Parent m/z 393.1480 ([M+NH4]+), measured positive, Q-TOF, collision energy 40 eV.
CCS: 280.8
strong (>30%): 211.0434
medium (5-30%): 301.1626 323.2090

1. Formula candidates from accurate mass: C19H21NO5S (+0.3 ppm), C12H18F5N5OS (-2.8 ppm), C12H24ClFN3O5P (+4.2 ppm), C15H23ClN3O4P (+7.2 ppm); 109 CHNOPSFCl formulas within 10 ppm
2. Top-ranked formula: C19H21NO5S
3. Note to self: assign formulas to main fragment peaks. 211.0434 C10H11O3S+
4. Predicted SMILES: CC1(C)Cc2cc(S(=O)(=O)NC(Cc3ccccc3)C(=O)O)ccc2O1
